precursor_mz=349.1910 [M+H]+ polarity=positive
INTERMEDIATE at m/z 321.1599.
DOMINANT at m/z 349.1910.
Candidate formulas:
C22H24N2O2 (-0.2 ppm), C13H26FN6O2P (-0.5 ppm), C15H24N8S (-2.1 ppm), C17H27F3N2S (-2.8 ppm), C16H30Cl2N4 (-3.0 ppm); 21 CHNOPSFCl formulas within 5 ppm
Which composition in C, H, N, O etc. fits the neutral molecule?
C22H24N2O2
Which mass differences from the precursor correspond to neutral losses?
C2H4 (ethylene) to 321.1599
Present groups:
ester; benzene ring; pyridine
Library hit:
ethyl 6,8-dimethyl-4-[(2-phenylethyl)amino]quinoline-3-carboxylate
Putative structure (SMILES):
CCOC(=O)c1cnc2c(C)cc(C)cc2c1NCCc1ccccc1
MS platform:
Orbitrap ID-X
CE:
NCE 20%
